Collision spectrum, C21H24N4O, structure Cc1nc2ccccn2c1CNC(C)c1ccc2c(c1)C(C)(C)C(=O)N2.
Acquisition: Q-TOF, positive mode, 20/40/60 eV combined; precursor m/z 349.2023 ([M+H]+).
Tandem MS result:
strong (>30%): 133.0764 [C8H9N2+] 145.0764 [C9H9N2+] 349.2030 [C21H25N4O+]
medium (5-30%): 78.0339 160.1127 [C11H14N+] 188.1073 [C12H14NO+]
weak (<5%): 118.0524 [C7H6N2+] 132.0685 [C8H8N2+] 147.0916 [C9H11N2+] 160.0874 [C9H10N3+]
CCS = 183.1
